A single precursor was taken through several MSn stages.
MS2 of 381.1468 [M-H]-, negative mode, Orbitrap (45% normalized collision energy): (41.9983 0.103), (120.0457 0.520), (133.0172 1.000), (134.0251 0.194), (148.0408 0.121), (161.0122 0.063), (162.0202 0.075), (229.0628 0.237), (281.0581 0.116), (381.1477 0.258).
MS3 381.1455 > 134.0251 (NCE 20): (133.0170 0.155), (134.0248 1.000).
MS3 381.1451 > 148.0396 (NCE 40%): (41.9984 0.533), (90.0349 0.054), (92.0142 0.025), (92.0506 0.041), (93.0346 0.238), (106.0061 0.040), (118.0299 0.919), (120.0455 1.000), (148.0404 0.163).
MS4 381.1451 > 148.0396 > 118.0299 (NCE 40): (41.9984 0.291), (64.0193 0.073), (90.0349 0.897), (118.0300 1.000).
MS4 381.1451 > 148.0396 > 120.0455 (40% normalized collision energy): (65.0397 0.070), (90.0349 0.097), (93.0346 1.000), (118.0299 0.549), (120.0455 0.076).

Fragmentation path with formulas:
C21H21N2O5- -(C14H17NO3)-> C7H4NO2-
FORMULA: C21H22N2O5
SMILES: COc1ccccc1CN(CC1CCCO1)C(=O)c1cccc2[nH]c(=O)oc12
